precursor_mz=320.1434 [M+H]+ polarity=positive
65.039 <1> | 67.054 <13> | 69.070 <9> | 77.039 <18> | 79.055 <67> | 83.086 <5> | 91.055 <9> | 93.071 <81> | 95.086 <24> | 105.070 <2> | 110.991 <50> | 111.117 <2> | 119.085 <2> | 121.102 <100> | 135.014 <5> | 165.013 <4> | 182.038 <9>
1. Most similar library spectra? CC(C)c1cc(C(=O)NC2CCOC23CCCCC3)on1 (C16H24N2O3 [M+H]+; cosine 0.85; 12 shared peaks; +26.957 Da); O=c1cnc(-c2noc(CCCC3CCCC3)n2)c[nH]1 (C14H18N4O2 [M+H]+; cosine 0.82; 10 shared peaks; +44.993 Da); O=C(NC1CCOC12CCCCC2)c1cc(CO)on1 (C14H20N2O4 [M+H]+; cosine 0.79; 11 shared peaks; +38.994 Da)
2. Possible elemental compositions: C9H21N9S2 (0.0 ppm), C10H20F3N3O5 (+1.9 ppm), C16H21N3O2S (+2.1 ppm); 43 CHNOPSFCl formulas within 10 ppm
3. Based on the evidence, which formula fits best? C16H21N3O2S
4. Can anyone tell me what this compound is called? 3-cyclohexyl-N-{[5-(thiophen-2-yl)-1,2,4-oxadiazol-3-yl]methyl}propanamide
5. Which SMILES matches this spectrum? C(CC(=O)NCc1noc(-c2cccs2)n1)C1CCCCC1
6. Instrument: Bruker timsTOF Pro 2
7. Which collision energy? 40 eV
8. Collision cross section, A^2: 179.1
